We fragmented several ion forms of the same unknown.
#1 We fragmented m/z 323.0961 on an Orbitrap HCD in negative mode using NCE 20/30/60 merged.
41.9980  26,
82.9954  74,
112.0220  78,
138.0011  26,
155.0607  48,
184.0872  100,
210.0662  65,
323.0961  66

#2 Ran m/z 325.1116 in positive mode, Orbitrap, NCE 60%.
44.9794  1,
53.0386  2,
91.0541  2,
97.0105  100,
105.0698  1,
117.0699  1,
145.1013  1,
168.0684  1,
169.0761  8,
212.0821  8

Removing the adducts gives 324.1034 from 323.0961 as [M-H]-; 324.1043 from 325.1116 as [M+H]+.
1. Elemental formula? C17H16N4OS
2. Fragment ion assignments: from the [M-H]- precursor, 210.0662 C12H8N3O-; 184.0872 C11H10N3-; 155.0607 C10H7N2-; 112.0220 C5H6NS-; 82.9954 C4H3S-
3. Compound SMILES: O=C(NCc1cccs1)NCc1cccnc1-c1cccnc1
